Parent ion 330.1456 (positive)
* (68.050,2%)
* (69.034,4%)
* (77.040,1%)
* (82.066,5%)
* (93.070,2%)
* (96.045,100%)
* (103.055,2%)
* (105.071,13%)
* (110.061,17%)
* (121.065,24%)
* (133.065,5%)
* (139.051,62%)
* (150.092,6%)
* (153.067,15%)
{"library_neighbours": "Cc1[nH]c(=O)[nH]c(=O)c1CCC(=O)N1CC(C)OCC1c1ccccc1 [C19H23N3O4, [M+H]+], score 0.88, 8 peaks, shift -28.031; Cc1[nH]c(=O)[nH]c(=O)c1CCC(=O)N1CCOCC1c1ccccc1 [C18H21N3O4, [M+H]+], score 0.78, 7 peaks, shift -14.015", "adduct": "[M+H]+", "candidate_formulas": "C17H19N3O4 (+2.3 ppm), C16H24ClNO4 (-3.2 ppm), C11H20N7O3P (+5.5 ppm), C10H16FN9O3 (+7.0 ppm), C16H22F2NO2P (+8.2 ppm); 47 CHNOPSFCl formulas within 10 ppm", "formula": "C17H19N3O4", "fragments": "139.051 C6H7N2O2+, 121.065 C8H9O+, 96.045 C5H6NO+", "smiles": "Cc1[nH]c(=O)[nH]c(=O)c1CCC(=O)N1CCc2ccc(O)cc2C1", "instrument": "Bruker timsTOF Pro 2", "collision_energy": "60 eV", "ccs": "182.4"}
